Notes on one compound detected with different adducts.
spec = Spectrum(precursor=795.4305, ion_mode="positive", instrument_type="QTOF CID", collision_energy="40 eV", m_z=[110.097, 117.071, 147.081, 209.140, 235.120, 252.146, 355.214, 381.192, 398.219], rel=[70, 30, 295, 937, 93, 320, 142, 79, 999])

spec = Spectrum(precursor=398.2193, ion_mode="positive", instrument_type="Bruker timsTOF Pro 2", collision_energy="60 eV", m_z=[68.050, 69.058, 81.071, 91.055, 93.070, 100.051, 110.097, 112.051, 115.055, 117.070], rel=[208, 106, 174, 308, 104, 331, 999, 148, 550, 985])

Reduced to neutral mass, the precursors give 397.2116 from 795.4305 as [2M+H]+; 397.2120 from 398.2193 as [M+H]+.
What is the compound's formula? C21H27N5O3. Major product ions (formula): from the [M+H]+ precursor, 117.070 C9H9+; 115.055 C9H7+; 110.097 C7H12N+; 100.051 C3H6N3O+; 91.055 C7H7+. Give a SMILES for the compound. Cn1c(C2C(C3CC3)CCN2C(=O)NCc2ccc3c(c2)COCC3)n[nH]c1=O.
